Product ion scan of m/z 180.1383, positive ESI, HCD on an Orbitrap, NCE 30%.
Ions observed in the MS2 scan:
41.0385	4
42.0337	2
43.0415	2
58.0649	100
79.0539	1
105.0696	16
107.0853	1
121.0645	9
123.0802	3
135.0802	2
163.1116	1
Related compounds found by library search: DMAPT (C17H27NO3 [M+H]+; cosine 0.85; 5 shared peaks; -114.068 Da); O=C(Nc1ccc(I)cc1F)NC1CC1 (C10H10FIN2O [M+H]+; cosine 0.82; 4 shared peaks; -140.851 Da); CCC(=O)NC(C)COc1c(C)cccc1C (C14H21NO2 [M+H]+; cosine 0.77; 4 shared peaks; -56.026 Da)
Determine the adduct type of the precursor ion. [M+H]+
Neutral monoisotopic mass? 179.1310
Candidate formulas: C11H17NO (+0.1 ppm)
Q: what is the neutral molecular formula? C11H17NO
What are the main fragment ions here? 121.0645 C8H9O+; 105.0696 C8H9+; 58.0649 C3H8N+
Inferred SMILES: Cc1cccc(C)c1OCC(C)N
So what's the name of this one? Mexiletine
